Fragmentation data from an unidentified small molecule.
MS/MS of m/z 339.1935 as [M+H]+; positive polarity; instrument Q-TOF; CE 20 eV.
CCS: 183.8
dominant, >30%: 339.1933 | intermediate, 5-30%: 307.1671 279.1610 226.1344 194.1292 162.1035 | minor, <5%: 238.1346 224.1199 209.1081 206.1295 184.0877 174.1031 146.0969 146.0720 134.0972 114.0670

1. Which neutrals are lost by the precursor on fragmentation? CH4O (methanol) to 307.1671
2. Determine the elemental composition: C18H22N6O
3. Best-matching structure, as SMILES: COCc1n[nH]c(C2CN(c3nc(C)ccc3C#N)CC2C2CC2)n1
